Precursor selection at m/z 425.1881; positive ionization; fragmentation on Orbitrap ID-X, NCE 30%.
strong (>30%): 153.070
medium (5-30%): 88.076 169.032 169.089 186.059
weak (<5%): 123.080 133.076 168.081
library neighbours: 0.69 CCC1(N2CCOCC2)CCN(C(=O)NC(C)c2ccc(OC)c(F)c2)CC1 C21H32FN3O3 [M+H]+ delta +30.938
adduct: [M+H]+
formula: C24H28N2O3S
fragments: 186.059 C8H12NO2S+, 169.032 C8H9O2S+, 153.070 C12H9+, 88.076 C4H10NO+
smiles: Cc1ccc(S(=O)(=O)NCC(c2cccc3ccccc23)N2CCOCC2)cc1C
